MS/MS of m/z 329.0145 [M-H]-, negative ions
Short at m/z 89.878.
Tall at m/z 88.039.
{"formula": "C12H15BrN2O4", "precursor_ion": "C12H14BrN2O4-", "groups": "carboxylic acid, methoxy, urea, benzene ring, aryl bromide", "smiles": "O=C(NCCC(=O)O)NCc1ccc(Br)cc1OC", "name": "3-({[(4-bromo-2-methoxyphenyl)methyl]carbamoyl}amino)propanoic acid", "instrument": "Bruker timsTOF Pro 2", "collision_energy": "40 eV", "ccs": "188.6"}
